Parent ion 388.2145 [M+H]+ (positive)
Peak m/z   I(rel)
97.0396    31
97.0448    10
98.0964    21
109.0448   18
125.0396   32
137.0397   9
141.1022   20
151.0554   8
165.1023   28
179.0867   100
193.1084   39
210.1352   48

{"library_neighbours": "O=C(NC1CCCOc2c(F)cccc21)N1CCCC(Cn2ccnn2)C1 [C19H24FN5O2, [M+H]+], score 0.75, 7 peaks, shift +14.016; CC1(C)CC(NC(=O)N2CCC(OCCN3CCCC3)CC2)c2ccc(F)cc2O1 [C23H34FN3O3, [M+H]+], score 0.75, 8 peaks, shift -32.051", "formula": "C20H26FN5O2", "fragments": "210.1352 C9H16N5O+; 193.1084 C9H13N4O+; 179.0867 C11H12FO+; 165.1023 C9H13N2O+; 141.1022 C7H13N2O+; 125.0396 C7H6FO+; 98.0964 C6H12N+; 97.0396 C4H5N2O+", "smiles": "CC1(C)CC(NC(=O)N2CCC(Cn3ccnn3)CC2)c2ccc(F)cc2O1", "instrument": "Orbitrap ID-X, MSn scans merged into one pseudo-MS2", "collision_energy": "merged NCE 15/20/40/60"}
